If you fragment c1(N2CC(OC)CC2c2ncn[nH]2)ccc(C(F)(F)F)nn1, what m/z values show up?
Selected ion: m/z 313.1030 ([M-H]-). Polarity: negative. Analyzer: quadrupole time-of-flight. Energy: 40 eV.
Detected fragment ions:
intense, 30-100% at m/z 162.029.
moderate, 5-30% at m/z 211.074, 138.067, 123.044, 114.017, 106.041, 94.010.
faint, 0-5% at m/z 161.034, 135.019, 118.041, 108.057.
CCS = 168.1
